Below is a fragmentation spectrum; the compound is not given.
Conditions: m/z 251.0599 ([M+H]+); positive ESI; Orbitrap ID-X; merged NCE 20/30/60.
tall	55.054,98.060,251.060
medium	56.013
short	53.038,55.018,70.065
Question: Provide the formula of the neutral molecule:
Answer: C10H10N4O2S
Question: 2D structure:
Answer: O=C(c1nnc(-c2cscn2)o1)N1CCCC1
